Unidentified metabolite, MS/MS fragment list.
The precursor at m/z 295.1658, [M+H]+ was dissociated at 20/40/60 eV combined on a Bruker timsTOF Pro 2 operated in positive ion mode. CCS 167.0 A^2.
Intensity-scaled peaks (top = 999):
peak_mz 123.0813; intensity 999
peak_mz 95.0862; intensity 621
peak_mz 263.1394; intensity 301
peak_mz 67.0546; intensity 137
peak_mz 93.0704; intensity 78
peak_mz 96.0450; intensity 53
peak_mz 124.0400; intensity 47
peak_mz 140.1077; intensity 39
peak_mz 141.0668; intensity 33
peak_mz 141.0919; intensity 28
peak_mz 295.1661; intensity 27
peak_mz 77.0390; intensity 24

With [M+H]+ as the ion type, we get M = 295.1658 - 1.0073 = 294.1585.
Against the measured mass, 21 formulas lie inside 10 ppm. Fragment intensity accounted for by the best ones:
C15H22N2O4 +1.9 ppm, 100%
C13H24F2N2OS +2.7 ppm, 94%
C9H23N6O3P +5.4 ppm, 97%
C8H19FN8O3 +7.2 ppm, 97%
The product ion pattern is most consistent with C15H22N2O4 (mass error +1.9 ppm, RDBE 6).
Interpreting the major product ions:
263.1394 C14H19N2O3+, loss of methanol (CH4O)
141.0668 C6H9N2O2+, loss of C9H14O2
140.1077 C8H14NO+, loss of C7H9NO3
124.0400 C6H6NO2+, loss of C9H17NO2
123.0813 C8H11O+, loss of C7H12N2O3
96.0450 C5H6NO+, loss of C10H17NO3
95.0862 C7H11+, loss of C8H12N2O4
93.0704 C7H9+, loss of C8H14N2O4
67.0546 C5H7+, loss of C10H16N2O4
Interpreted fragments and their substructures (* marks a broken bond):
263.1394 *C(=O)C1CCCCCC1NC(=O)Cc1cc(C)on1
141.0668 *NC(=O)Cc1cc(C)on1
124.0400 *C(=O)Cc1cc(C)on1
123.0813 *C(=O)C1CCCCCC1*
The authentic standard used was methyl 2-[2-(5-methyl-1,2-oxazol-3-yl)acetamido]cycloheptane-1-carboxylate, C15H22N2O4, SMILES O=C(OC)C1CCCCCC1NC(=O)Cc1cc(C)on1.
The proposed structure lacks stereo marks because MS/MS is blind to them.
